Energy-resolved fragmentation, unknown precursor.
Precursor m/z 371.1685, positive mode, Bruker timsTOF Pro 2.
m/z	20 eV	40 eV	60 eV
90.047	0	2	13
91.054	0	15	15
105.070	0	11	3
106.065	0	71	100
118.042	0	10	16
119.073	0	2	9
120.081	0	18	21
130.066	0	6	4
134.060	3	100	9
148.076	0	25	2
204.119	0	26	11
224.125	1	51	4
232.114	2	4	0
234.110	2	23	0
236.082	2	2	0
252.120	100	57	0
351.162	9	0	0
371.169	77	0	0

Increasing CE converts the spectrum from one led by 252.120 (C14H16F2NO+) to one led by 106.065 (C7H8N+).
1. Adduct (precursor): [M+H]+
2. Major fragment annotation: 252.120 C14H16F2NO+; 234.110 C14H14F2N+; 224.125 C13H16F2N+; 148.076 C9H10NO+; 134.060 C8H8NO+; 120.081 C8H10N+; 106.065 C7H8N+; 91.054 C7H7+
3. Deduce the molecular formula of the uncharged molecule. C20H20F2N4O
4. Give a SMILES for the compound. O=C(NCC1CCC(F)(F)C1)c1ccc(Cn2nnc3ccccc32)cc1
